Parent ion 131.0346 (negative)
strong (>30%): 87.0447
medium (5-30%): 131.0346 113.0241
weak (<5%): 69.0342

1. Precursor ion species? [M-H]-
2. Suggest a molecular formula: C5H8O4
3. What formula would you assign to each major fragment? 113.0241 C5H5O3-; 87.0447 C4H7O2-
4. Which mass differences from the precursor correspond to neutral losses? H2O (water) to 113.0241, CO2 (carbon dioxide) to 87.0447
5. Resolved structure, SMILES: CC(CC(=O)O)C(=O)O
6. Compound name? 2-Methylsuccinic acid
7. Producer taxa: Aloe africana
8. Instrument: Orbitrap ID-X
9. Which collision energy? merged NCE 20/30/60
